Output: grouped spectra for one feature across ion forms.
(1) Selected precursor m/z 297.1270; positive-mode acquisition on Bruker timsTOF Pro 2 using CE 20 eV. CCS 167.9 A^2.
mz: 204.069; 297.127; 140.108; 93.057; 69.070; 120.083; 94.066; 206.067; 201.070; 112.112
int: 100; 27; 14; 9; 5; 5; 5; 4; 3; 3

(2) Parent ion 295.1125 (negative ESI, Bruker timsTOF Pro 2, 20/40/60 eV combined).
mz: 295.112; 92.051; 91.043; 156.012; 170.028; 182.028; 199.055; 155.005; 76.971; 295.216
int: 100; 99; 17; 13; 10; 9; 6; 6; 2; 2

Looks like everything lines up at 296.1197 from 297.1270 as [M+H]+, 296.1198 from 295.1125 as [M-H]- neutral.
formula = C14H20N2O3S
fragments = from the [M-H]- precursor, 182.028 C8H8NO2S-, 170.028 C7H8NO2S-, 156.012 C6H6NO2S-, 92.051 C6H6N-, 91.043 C6H5N-
smiles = CC(C(=O)NCCS(=O)(=O)Nc1ccccc1)C1CC1
